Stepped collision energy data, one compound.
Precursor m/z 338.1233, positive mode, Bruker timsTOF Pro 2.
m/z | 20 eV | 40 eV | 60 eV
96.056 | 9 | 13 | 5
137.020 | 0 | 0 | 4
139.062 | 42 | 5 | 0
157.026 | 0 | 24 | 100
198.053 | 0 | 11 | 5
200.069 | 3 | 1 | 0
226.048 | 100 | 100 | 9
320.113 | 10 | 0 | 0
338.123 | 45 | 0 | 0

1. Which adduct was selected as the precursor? [M+H]+
2. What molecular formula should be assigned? C15H14F3N5O
3. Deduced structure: Cn1c(C(=O)NCCc2nnc[nH]2)cc2cc(C(F)(F)F)ccc21
